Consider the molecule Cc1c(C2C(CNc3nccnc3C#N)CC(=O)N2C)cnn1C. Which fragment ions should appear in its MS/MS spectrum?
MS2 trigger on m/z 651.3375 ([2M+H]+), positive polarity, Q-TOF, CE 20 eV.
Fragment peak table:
large, above 30% of base peak:
326.1708 [C16H20N7O+]
medium, 5-30%:
206.1287 [C11H16N3O+]
small, below 5%:
194.1261; 230.1038 [C11H12N5O+]
CCS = 256.8
